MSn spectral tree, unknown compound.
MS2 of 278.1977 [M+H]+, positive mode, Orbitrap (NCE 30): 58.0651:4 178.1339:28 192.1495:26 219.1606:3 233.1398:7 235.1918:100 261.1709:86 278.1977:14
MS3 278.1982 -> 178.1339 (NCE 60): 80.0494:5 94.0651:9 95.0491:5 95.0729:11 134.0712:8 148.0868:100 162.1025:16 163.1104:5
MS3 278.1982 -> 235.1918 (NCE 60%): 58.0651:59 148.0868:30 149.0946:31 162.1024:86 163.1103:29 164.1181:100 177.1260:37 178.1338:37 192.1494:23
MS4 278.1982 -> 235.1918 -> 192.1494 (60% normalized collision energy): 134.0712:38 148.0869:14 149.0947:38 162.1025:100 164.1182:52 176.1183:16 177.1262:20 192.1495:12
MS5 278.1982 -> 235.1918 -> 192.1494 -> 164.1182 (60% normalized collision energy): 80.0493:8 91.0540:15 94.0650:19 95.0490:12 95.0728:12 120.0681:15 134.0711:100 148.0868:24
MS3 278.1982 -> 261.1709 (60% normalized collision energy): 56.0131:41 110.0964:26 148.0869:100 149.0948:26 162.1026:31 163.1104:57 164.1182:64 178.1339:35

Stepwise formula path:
C14H24N5O+ -(C4H8N2O)-> C10H16N3+
C14H24N5O+ -(CHNO)-> C13H23N4+ -(C2H5N)-> C11H18N3+ -(C2H4)-> C9H14N3+
C14H24N5O+ -(H3N)-> C14H21N4O+
Formula	C14H23N5O
Smiles	CC(C)(C)c1ccnc(N2CCCN(C(N)=O)CC2)n1
